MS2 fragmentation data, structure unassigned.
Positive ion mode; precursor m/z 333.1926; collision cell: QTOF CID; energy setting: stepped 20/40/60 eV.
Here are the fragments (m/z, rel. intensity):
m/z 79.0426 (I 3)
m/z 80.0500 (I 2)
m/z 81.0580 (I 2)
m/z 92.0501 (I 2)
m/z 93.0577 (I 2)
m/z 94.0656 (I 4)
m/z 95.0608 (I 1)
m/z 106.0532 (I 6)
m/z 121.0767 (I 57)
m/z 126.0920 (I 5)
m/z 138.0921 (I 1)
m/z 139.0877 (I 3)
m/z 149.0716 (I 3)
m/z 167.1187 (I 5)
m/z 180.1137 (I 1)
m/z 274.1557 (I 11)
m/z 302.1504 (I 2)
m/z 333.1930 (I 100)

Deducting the [M+H]+ adduct from the precursor gives 333.1926 - 1.0073 = 332.1853 Da.
Formula: C17H24N4O3, +1.5 ppm, RDBE 8 (one of 25 candidates at 10 ppm).
Subformula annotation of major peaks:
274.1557 C15H20N3O2+, loss of C2H5NO
167.1187 C9H15N2O+, loss of C8H10N2O2
126.0920 C7H12NO+, loss of C10H13N3O2
121.0767 C7H9N2+, loss of C10H16N2O3
106.0532 C6H6N2+, loss of C11H19N2O3
94.0656 C6H8N+, loss of C11H17N3O3
It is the C17H24N4O3 compound drawn as CNC(=O)C12CCOCC1CN(C(=O)c1cc(N(C)C)ccn1)C2.
